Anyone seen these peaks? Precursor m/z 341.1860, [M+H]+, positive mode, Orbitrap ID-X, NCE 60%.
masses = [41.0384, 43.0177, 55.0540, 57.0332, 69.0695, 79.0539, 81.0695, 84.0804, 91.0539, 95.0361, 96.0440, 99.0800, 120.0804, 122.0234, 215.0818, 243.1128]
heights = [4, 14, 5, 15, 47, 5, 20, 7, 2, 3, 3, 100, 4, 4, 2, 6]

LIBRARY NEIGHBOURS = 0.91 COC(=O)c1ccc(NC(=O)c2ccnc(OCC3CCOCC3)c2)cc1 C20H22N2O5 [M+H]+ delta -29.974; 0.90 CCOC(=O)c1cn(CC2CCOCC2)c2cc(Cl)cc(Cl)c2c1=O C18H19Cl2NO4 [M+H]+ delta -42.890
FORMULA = C20H24N2O3
SMILES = CCN(C(=O)c1ccnc(OCC2CCOCC2)c1)c1ccccc1
